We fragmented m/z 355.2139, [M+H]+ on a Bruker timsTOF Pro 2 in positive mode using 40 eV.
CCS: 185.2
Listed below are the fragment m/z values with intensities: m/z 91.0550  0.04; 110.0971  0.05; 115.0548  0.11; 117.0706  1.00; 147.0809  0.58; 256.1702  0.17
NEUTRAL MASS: 354.2056
PRECURSOR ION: C20H27N4O2+
FRAGMENTS: 256.1702 C17H22NO+, 147.0809 C10H11O+, 117.0706 C9H9+
DIAGNOSTIC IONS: 91.0550 = benzyl/tropylium
FORMULA: C20H26N4O2
RDBE: 10
GROUPS: tertiary amine; benzene ring; pyrrolidine
SMILES: Cn1c(C2C(C3CC3)CCN2Cc2ccc3c(c2)COCC3)n[nH]c1=O
